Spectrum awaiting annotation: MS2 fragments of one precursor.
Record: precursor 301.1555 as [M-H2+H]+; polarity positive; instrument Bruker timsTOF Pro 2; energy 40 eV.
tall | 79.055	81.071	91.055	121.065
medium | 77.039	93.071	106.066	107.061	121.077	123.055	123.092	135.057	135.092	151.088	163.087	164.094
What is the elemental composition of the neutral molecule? C17H22N2O3
Annotated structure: C(OC)C1(c2noc(COc3ccccc3C)n2)CCCC1
